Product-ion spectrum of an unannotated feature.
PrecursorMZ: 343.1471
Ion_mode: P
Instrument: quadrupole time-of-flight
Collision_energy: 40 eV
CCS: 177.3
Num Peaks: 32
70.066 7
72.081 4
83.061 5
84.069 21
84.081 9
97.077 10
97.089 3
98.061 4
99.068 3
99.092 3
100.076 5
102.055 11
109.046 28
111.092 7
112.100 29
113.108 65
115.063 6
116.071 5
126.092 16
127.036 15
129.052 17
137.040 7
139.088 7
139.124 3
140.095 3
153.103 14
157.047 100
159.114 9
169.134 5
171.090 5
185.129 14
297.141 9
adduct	[M+H]+
formula	C16H20F2N2O4
smiles	CC(Oc1cccc(F)c1F)C(=O)N1CCN(C(C)C(=O)O)CC1
